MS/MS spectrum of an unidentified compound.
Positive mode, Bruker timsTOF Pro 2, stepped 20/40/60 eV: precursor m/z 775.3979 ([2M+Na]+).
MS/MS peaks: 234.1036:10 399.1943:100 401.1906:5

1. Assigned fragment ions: 399.1943 C18H28N6NaOS+; 234.1036 C10H17N3NaS+
2. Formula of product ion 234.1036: C10H17N3NaS+
3. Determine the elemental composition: C18H28N6OS
4. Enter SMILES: CCc1nc(CN2CCN(C(=O)Nc3cnn(C(C)(C)C)c3)CC2)cs1
